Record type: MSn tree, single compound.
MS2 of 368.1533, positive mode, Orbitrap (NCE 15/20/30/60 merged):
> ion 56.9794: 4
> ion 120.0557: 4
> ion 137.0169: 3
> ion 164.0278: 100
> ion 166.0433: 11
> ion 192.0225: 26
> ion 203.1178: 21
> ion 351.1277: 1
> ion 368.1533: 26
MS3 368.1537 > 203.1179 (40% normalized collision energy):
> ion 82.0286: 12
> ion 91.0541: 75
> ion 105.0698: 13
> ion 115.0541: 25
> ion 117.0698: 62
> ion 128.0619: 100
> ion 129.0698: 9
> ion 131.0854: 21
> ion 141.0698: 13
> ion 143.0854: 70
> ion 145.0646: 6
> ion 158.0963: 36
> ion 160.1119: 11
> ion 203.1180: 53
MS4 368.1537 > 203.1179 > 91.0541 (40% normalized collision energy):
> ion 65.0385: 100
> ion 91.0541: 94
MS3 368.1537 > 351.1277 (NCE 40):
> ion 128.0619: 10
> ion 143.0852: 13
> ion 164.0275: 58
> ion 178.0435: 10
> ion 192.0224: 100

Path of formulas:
C19H22N5OS+ -(C7H7N3S)-> C12H15N2O+ -(C5H8N2O)-> C7H7+
C19H22N5OS+ -(H3N)-> C19H19N4OS+
- What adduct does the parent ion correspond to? [M+H]+
- Candidate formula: C19H21N5OS
- Can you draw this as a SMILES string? n1(C)cc(-c2ncc(C(=O)N3CC(CN)C(c4ccccc4)C3)s2)cn1
